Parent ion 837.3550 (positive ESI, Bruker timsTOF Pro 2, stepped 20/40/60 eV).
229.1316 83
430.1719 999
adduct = [2M+Na]+
formula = C21H24F3N3O2
smiles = Cc1cc(C)c(NC(=O)CN(C)C(=O)NCc2cccc(C(F)(F)F)c2)c(C)c1
